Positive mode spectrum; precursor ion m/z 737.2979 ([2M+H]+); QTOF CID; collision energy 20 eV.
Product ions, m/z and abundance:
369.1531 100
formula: C20H18F2N4O
